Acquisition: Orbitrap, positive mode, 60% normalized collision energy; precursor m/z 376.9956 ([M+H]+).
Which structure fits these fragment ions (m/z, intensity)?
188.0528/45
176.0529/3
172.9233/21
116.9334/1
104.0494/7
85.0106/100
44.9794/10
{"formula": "C16H13BrN2O2S", "smiles": "O=C(NCCc1csc(-c2ccccc2)n1)c1ccc(Br)o1"}
